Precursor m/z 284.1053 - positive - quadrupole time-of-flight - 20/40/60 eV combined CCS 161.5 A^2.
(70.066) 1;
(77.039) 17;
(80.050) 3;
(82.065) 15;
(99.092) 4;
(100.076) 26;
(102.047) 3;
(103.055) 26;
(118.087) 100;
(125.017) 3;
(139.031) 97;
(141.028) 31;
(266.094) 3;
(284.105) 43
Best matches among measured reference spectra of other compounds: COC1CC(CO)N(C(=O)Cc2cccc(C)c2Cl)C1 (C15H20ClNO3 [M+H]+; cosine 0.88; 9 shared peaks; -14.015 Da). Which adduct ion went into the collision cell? [M+H]+. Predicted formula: C14H18ClNO3. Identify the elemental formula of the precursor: C14H19ClNO3+. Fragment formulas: 266.094 C14H17ClNO2+; 139.031 C8H8Cl+; 118.087 C5H12NO2+; 103.055 C8H7+; 100.076 C5H10NO+; 82.065 C5H8N+; 77.039 C6H5+. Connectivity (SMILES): Cc1cccc(CC(=O)N2CC(O)CC2CO)c1Cl.
